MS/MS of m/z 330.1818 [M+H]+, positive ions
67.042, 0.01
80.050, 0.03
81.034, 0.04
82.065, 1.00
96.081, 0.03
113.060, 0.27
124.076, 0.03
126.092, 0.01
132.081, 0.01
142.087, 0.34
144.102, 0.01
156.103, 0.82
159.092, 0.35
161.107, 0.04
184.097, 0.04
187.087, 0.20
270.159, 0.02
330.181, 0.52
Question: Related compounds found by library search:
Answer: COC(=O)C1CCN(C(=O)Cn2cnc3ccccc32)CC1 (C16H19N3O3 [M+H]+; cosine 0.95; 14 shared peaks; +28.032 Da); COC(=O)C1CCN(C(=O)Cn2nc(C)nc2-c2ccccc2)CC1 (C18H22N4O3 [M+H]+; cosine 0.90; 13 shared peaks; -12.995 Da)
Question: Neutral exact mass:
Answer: 329.1739
Question: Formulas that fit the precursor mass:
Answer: C9H25FN7O3P (+1.4 ppm), C18H23N3O3 (+1.8 ppm), C10H28ClN7OS (-5.9 ppm), C13H29F2N3S2 (-7.8 ppm); 36 CHNOPSFCl formulas within 10 ppm
Question: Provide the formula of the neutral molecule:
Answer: C18H23N3O3
Question: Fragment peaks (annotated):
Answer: 159.092 C10H11N2+; 156.103 C8H14NO2+; 82.065 C5H8N+
Question: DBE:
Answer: 9
Question: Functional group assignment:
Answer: ester; amide; methoxy; benzene ring; piperidine; imidazole
Question: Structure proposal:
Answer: COC(=O)C1CCN(C(=O)Cn2cnc3cc(C)c(C)cc32)CC1
Question: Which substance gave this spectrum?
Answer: methyl 1-[2-(5,6-dimethyl-1H-1,3-benzodiazol-1-yl)acetyl]piperidine-4-carboxylate
Question: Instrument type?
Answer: Bruker timsTOF Pro 2
Question: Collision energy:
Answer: 40 eV
Question: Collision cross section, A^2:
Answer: 183.2
